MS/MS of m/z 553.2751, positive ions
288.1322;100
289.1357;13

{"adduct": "[2M+Na]+", "formula": "C13H19N3O3", "fragments": "288.1322 C13H19N3NaO3+", "instrument": "Bruker timsTOF Pro 2", "collision_energy": "20 eV", "ccs": "218.7"}
